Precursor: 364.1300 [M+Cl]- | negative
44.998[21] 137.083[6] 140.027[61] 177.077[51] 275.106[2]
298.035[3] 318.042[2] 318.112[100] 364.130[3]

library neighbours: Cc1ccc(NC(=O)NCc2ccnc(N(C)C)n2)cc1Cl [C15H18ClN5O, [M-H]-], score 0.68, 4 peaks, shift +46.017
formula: C17H22F3NO2
fragments: 177.077 C8H10F3N-
groups: amide, alcohol, benzene ring, trifluoromethyl
smiles: c1cc(C(F)(F)F)ccc1C(O)CNC(=O)CC1CCCCC1
instrument: Orbitrap ID-X
collision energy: NCE 20%
